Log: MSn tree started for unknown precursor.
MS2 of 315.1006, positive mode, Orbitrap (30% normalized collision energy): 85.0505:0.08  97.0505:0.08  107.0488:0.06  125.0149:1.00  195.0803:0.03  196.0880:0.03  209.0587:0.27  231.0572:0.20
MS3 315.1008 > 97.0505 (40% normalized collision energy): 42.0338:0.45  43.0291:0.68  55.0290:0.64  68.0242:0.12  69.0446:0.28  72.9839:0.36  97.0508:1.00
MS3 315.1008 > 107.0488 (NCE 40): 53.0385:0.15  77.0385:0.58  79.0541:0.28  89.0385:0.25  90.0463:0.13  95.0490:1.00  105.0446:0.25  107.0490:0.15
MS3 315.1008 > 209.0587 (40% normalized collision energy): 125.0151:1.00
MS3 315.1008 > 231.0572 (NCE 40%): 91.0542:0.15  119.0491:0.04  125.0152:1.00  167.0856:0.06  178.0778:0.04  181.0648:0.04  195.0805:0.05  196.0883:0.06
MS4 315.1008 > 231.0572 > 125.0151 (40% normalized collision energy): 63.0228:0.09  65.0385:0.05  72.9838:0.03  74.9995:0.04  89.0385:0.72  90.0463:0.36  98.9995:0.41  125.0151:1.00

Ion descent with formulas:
C16H16ClN4O+ -(C13H11ClO)-> C3H5N4+
C16H16ClN4O+ -(C9H9ClN4)-> C7H7O+
C16H16ClN4O+ -(C2H4N4)-> C14H12ClO+ -(C7H6O)-> C7H6Cl+
{"adduct": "[M+H]+", "formula": "C16H15ClN4O", "smiles": "c1c(Cl)cccc1COc1ccccc1CNc1ncn[nH]1", "name": "N-{2-[(3-chlorobenzyl)oxy]benzyl}-1H-1,2,4-triazol-3-amine"}
